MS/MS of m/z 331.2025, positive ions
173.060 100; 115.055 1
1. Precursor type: [M+H]+
2. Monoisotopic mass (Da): 330.1943
3. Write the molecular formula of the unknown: C19H26N2O3
4. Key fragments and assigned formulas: 173.060 C11H9O2+
5. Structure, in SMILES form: CCc1ccc2occ(C(=O)N3CCCC(O)(CN(C)C)C3)c2c1
6. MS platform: Bruker timsTOF Pro 2
7. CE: 40 eV
8. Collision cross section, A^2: 181.5
